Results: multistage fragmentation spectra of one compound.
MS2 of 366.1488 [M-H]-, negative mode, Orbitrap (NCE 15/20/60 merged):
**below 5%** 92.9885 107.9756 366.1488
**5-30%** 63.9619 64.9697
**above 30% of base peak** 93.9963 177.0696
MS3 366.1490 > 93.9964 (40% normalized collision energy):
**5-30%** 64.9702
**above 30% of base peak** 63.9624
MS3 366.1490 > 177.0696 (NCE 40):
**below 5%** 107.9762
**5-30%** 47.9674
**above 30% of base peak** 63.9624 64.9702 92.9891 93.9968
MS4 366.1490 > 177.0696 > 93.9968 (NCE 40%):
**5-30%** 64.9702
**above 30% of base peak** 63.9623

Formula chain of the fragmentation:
C17H24N3O4S- -(C16H20N2O2)-> CH4NO2S-
C17H24N3O4S- -(C11H11NO2)-> C6H13N2O2S- -(C5H9N)-> CH4NO2S-
Formula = C17H25N3O4S
Smiles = CNS(=O)(=O)C1CCN(C(=O)NC2COc3c(C)cccc3C2)CC1
